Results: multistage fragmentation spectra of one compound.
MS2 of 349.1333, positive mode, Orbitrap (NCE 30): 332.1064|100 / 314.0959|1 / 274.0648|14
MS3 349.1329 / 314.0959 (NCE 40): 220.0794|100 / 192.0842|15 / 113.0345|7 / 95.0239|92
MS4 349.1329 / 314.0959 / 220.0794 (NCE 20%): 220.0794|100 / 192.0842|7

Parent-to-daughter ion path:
C16H21N4O3S+, minus H5NO gives C16H16N3O2S+, minus C4H2N2O gives C12H14NOS+
Adduct: [M+H]+
Formula: C16H20N4O3S
Smiles: C(=O)(Nc1sc2c(c1C(N)=O)CC(C)(C)OC2(C)C)c1ccn[nH]1
